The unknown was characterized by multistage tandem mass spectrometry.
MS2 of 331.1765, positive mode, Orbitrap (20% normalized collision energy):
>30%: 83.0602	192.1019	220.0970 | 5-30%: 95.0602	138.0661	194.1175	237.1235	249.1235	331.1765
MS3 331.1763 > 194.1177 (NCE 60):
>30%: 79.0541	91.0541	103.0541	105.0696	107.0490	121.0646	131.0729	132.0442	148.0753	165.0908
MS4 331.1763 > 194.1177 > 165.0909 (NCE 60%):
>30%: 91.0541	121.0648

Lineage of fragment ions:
C17H23N4O3+ -(C6H7N3O)-> C11H16NO2+ -(CH3N)-> C10H13O2+
{"adduct": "[M+H]+", "formula": "C17H22N4O3", "smiles": "COc1cc2c(cc1OC)CN(C(=O)NCc1cn[nH]c1C)CC2"}
